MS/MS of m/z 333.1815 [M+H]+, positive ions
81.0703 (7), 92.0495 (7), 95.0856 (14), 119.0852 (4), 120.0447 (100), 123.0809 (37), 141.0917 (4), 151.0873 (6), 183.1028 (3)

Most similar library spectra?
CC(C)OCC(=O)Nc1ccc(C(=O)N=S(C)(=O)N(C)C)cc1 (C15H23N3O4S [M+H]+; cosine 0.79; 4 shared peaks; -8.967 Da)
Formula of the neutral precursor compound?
C18H24N2O4
Best-matching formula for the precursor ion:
C18H25N2O4+
Seeing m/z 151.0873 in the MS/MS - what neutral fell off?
C10H14O3
Rings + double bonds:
8
2D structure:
CNC(=O)c1ccccc1NC(=O)CC1(CC(=O)O)CCCCC1
Which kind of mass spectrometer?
Bruker timsTOF Pro 2
Which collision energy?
40 eV
CCS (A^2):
176.6
